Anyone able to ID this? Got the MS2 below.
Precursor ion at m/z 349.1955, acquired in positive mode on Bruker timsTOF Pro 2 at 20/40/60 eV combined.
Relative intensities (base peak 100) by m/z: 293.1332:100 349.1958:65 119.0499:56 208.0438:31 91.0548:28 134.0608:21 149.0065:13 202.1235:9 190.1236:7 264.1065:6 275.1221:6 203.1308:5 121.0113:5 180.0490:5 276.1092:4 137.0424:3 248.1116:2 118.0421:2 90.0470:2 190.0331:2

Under [M+H]+, neutral M equals 349.1955 - 1.0073 = 348.1882 Da.
Within 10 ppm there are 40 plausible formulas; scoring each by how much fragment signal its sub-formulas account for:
C19H28N2O2S +3.1 ppm, 99%
C11H24N8O5 +3.6 ppm, 64%
C14H29ClN6S +5.5 ppm, 93%
C12H25FN8OS +7.5 ppm, 84%
C19H25FN2O3 +9.5 ppm, 77%
Chosen: C19H28N2O2S. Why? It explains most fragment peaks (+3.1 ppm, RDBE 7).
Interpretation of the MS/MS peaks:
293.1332 C15H21N2O2S+, loss of butene (C4H8)
208.0438 C10H10NO2S+, loss of C9H19N
134.0608 C8H8NO+, loss of C11H21NOS
119.0499 C8H7O+, loss of C11H22N2OS
91.0548 C7H7+, loss of C12H22N2O2S; benzyl/tropylium
Fragment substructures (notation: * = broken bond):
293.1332 *NC(=O)CSCc1cccc(C(=O)N2CCCCC2)c1
208.0438 *NC(=O)CSCc1cccc(C(*)=O)c1
119.0499 *Cc1cccc(C(*)=O)c1
91.0548 *Cc1cccc(*)c1
Assigned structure CC(C)(C)NC(=O)CSCc1cccc(C(=O)N2CCCCC2)c1; molecular formula C19H28N2O2S.
